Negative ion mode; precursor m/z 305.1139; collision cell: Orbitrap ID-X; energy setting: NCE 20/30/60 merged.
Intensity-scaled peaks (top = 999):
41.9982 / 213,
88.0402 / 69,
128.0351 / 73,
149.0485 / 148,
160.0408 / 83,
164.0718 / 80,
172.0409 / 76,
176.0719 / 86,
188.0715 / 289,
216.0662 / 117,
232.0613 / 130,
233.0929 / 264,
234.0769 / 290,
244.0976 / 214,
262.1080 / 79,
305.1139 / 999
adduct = [M-H]-
formula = C15H18N2O5
fragments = 244.0976 C14H14NO3-, 233.0929 C12H13N2O3-, 188.0715 C11H10NO2-, 149.0485 C8H7NO2-, 41.9982 CNO-
groups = ester, amide, lactam, alcohol, methoxy, benzene ring
smiles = C(=O)(NC1CCc2cc(C(=O)OC)ccc2NC1=O)C(C)O
